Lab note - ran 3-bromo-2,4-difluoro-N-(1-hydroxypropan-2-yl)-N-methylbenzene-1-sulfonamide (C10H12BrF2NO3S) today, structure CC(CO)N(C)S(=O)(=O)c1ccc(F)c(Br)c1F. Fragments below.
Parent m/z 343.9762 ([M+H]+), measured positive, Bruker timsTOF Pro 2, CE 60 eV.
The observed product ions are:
m/z 112.012=1000, 178.931=137, 190.931=285, 206.924=80, 218.938=71
